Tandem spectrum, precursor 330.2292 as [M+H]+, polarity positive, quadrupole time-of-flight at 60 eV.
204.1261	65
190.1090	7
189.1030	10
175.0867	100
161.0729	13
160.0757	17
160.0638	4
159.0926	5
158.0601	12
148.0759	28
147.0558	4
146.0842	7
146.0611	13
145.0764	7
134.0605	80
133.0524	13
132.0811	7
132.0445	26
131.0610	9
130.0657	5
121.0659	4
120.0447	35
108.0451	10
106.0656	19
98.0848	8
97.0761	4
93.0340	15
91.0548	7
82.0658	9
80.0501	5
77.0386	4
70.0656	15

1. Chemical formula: C18H27N5O
2. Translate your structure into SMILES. CCOc1ccccc1N1CCN(Cc2nnc(CC)n2C)CC1
3. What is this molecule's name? 1-(2-ethoxyphenyl)-4-[(5-ethyl-4-methyl-4H-1,2,4-triazol-3-yl)methyl]piperazine
